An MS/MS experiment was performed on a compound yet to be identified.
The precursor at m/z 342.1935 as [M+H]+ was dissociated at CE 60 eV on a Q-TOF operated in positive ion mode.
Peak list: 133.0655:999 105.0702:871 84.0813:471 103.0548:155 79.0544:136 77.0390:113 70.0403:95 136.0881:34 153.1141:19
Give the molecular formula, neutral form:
C18H23N5O2
Best-matching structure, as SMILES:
Cc1ccc(C(=O)NCC(=O)N2CCCCC2c2nc[nH]n2)cc1C
